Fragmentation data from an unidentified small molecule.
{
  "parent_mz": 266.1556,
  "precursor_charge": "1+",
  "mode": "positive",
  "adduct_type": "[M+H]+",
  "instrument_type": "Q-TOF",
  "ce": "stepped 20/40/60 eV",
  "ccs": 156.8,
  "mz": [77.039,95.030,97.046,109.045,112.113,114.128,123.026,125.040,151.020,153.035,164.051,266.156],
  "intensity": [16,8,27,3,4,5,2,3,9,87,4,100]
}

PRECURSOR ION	C15H21FNO2+
FRAGMENTS	153.035 C8H6FO2+; 151.020 C8H4FO2+; 114.128 C7H16N+; 97.046 C6H6F+; 95.030 C6H4F+
DIAGNOSTIC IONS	109.045 = fluorobenzyl
FORMULA	C15H20FNO2
GROUPS	carboxylic acid, tertiary amine, benzene ring, piperidine, aryl fluoride
NAME	rac-2-{[(2R,4R)-2,4-dimethylpiperidin-1-yl]methyl}-5-fluorobenzoic acid
SMILES	CC1CCN(Cc2ccc(F)cc2C(=O)O)C(C)C1
